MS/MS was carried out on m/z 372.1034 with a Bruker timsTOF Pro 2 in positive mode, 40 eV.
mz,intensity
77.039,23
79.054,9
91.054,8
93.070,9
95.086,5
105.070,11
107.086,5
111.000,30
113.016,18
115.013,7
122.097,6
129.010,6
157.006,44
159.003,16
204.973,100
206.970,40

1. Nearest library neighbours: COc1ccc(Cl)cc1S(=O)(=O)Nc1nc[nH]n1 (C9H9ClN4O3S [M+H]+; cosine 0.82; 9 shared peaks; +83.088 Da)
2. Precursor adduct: [M+H]+
3. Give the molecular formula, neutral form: C17H22ClNO4S
4. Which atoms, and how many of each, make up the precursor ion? C17H23ClNO4S+
5. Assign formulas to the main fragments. 204.973 C7H6ClO3S+; 113.016 C6H6Cl+; 111.000 C6H4Cl+; 105.070 C8H9+; 93.070 C7H9+; 91.054 C7H7+; 79.054 C6H7+; 77.039 C6H5+
6. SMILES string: COc1cc(Cl)ccc1S(=O)(=O)N1CC2(CCOCC2)C1C1CC1
